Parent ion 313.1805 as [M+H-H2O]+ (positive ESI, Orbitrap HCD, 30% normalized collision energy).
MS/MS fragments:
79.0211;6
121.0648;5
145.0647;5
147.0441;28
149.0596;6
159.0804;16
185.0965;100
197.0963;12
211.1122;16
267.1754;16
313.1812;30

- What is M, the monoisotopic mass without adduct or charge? 330.1831
- Precursor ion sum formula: C20H25O3+
- List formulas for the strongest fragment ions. 267.1754 C19H23O+; 211.1122 C15H15O+; 185.0965 C13H13O+; 159.0804 C11H11O+; 147.0441 C9H7O2+
- Formula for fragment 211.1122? C15H15O+
- Losses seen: CH2O2 (formic acid (or H2O + CO)) to 267.1754
- Which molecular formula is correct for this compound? C20H26O4
- IHD? 8
- What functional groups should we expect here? carboxylic acid, ketone, alcohol, benzene ring
- Top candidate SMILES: CC(C)(O)c1ccc2c(c1)C(=O)CC1C(C)(C(=O)O)CCCC21C
- What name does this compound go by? 15-Hydroxy-7-oxodehydroabietic acid
